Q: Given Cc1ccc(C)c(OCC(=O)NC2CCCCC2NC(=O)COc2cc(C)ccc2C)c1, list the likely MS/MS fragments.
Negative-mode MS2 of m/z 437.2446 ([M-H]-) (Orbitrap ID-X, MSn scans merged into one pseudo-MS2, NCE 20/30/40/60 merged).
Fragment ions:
| m/z | rel. int. |
|---|---|
| 106.0421 | 2 |
| 120.0813 | 24 |
| 121.0653 | 100 |
| 135.0810 | 3 |
| 178.0864 | 8 |
| 179.0702 | 11 |
| 217.1700 | 3 |
| 275.1748 | 21 |
| 315.1703 | 3 |
| 437.2433 | 7 |
